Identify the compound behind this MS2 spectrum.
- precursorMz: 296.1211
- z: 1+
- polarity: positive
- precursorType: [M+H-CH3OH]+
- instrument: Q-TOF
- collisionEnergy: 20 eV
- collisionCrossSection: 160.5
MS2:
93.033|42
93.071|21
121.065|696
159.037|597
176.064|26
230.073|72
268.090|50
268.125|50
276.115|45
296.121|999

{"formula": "C15H19F2N3O3", "smiles": "COC(=O)C1C2CCC(C2)C1NC(=O)c1cnn(C)c1C(F)F"}
